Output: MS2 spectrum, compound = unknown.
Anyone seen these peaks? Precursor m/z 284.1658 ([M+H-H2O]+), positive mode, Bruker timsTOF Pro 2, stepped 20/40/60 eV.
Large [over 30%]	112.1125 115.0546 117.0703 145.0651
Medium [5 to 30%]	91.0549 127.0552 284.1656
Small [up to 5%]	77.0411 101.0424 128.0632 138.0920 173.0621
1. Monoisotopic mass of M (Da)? 301.1678
2. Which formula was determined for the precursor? C18H22NO2+
3. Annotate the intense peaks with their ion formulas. 145.0651 C10H9O+, 117.0703 C9H9+, 115.0546 C9H7+, 112.1125 C7H14N+, 91.0549 C7H7+
4. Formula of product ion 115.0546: C9H7+
5. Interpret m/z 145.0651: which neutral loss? C8H13NO
6. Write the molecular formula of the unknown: C18H23NO3
7. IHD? 8
8. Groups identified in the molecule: amide, alcohol, benzene ring, furan
9. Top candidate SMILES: CC(C(=O)N(CC(C)(C)O)C1CC1)c1cc2ccccc2o1
